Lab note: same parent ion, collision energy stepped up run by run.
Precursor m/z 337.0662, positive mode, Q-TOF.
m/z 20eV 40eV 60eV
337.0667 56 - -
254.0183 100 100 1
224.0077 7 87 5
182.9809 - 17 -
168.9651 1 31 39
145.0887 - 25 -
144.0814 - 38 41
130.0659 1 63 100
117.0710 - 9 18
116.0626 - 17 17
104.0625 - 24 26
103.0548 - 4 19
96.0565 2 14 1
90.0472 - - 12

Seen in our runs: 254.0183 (C11H13BrNO+) tops the low-energy scan, 130.0659 (C9H8N+) tops the high-energy scan.
{"adduct": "[M+H]+", "formula": "C14H17BrN4O", "smiles": "c1cccc(C2CN(Cc3cnnn3C)CCO2)c1Br", "name": "2-(2-bromophenyl)-4-[(1-methyl-1H-1,2,3-triazol-5-yl)methyl]morpholine"}
